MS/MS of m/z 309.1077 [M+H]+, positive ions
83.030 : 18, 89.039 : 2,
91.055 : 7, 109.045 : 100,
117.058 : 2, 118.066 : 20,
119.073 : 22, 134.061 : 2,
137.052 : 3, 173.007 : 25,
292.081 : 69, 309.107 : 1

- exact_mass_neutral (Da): 308.0995
- Formulas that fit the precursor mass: C12H18F2N2O3S (-0.6 ppm), C15H17FN2O2S (+3.1 ppm), C10H12N8O4 (+7.4 ppm), C9H18Cl2N8 (-8.8 ppm), C13H25O2PS2 (-9.5 ppm); 55 CHNOPSFCl formulas within 10 ppm
- Which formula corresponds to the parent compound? C15H17FN2O2S
- Precursor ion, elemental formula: C15H18FN2O2S+
- Major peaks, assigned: 292.081 C15H15FNO2S+; 173.007 C7H6FO2S+; 109.045 C7H6F+
- Unsaturation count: 8
- Output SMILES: N(CC(N)c1ccccc1)S(=O)(=O)c1cccc(F)c1C
- Instrument: Bruker timsTOF Pro 2
- Which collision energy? 20/40/60 eV combined
- CCS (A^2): 172.7
